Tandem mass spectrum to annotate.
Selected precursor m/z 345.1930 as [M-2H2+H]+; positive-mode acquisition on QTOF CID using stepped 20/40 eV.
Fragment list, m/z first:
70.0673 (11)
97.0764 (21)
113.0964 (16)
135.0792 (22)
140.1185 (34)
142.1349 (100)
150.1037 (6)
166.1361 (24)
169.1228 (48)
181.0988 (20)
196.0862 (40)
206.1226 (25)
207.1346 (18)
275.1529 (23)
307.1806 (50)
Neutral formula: C18H28N4O3
Elucidated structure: CCOc1ccccc1CN1CCN(C(=O)CNC(=O)NC)C(C)C1
